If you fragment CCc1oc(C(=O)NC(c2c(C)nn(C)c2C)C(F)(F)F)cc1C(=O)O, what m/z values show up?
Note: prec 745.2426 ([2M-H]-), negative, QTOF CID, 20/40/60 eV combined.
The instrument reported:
strong (>30%): 328.1280 [C15H17F3N3O2-] 372.1176 [C16H17F3N3O4-]
medium (5-30%): 194.0738 [C9H9FN3O-] 268.1098
weak (<5%): 210.0683
Collision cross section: 256.6
